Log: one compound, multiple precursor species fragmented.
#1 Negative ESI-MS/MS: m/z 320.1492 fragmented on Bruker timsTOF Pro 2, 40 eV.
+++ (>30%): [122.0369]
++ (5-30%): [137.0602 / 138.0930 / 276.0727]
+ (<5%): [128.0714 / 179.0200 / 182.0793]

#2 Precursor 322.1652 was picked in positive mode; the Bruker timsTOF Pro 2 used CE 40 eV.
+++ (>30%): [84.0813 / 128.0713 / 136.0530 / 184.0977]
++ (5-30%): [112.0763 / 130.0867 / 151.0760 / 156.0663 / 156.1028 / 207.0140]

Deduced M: 321.1565 from 320.1492 as [M-H]-, 321.1579 from 322.1652 as [M+H]+.
{"formula": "C17H23NO5", "fragments": "from the [M+H]+ precursor, 184.0977 C9H14NO3+, 136.0530 C8H8O2+, 128.0713 C6H10NO2+, 112.0763 C6H10NO+, 84.0813 C5H10N+", "smiles": "COc1cc(C)ccc1OCCC(=O)N1CCC(C)(C(=O)O)C1"}
